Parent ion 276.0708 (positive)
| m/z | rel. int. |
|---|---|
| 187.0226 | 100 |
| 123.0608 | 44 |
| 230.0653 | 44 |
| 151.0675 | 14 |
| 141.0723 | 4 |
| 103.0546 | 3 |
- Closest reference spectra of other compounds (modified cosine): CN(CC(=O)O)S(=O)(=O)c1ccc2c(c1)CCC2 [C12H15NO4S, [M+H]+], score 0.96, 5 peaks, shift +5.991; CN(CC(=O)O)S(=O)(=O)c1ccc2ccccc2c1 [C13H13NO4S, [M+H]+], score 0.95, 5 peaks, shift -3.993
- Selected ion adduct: [M+H]+
- Formulas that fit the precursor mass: C10H12F2N3O2P (0.0 ppm), C11H14FNO4S (+2.8 ppm), C7H19ClN3O2PS (+4.0 ppm), C11H17NO3S2 (-5.3 ppm); 31 CHNOPSFCl formulas within 10 ppm
- Based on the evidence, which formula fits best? C11H14FNO4S
- What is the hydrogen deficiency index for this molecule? 5
- Suggested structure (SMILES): Cc1cc(S(=O)(=O)N(C)CC(=O)O)cc(C)c1F
- Which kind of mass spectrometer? Bruker timsTOF Pro 2
- Energy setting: 20 eV
- CCS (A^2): 169.4
